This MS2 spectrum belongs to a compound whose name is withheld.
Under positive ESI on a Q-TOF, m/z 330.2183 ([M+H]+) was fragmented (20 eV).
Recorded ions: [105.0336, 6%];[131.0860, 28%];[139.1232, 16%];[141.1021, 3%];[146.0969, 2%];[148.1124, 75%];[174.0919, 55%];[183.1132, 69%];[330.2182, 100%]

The [M+H]+ assignment implies a neutral mass of 330.2183 - 1.0073 = 329.2110 Da.
Against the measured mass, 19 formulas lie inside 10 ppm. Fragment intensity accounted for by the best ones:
C12H27N9S 0.0 ppm, 75%
C16H28FN3O3 -1.4 ppm, 64%
C19H27N3O2 +2.1 ppm, 100%
C9H28FN9OS -3.4 ppm, 68%
C16H31N3O2S -8.1 ppm, 64%
Fragment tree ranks C19H27N3O2 first (+2.1 ppm, RDBE 8).
Main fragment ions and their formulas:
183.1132 C9H15N2O2+, loss of C10H13N
174.0919 C11H12NO+, loss of C8H16N2O
148.1124 C10H14N+, loss of C9H14N2O2
141.1021 C7H13N2O+, loss of C12H15NO
139.1232 C8H15N2+, loss of C11H13NO2
131.0860 C10H11+, loss of C9H17N3O2
105.0336 C7H5O+, loss of C12H23N3O
Structural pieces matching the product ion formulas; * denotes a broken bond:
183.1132 *C(=O)NCC1CCN(C(C)=O)CC1
174.0919 *C(=O)N1CCC(c2ccccc2)C1
148.1124 *N1CCC(c2ccccc2)C1
131.0860 *CCC(C*)c1ccccc1
In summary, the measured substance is CC(=O)N1CCC(CNC(=O)N2CCC(c3ccccc3)C2)CC1, of composition C19H27N3O2.
